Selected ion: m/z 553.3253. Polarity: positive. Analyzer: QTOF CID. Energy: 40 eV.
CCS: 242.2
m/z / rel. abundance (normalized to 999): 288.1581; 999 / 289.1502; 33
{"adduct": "[2M+Na]+", "formula": "C15H23NO3", "fragments": "288.1581 C15H23NNaO3+", "rdbe": "5"}
